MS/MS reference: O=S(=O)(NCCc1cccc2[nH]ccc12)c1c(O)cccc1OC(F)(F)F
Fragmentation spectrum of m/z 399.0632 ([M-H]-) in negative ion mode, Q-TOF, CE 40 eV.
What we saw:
{84.991, 66}
{93.035, 14}
{108.022, 12}
{122.024, 9}
{156.997, 22}
{169.992, 13}
{177.017, 11}
{189.998, 20}
{205.053, 8}
{218.061, 8}
{220.076, 17}
{222.093, 11}
{237.979, 14}
{249.104, 36}
{255.990, 100}
{399.063, 21}
CCS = 184.1
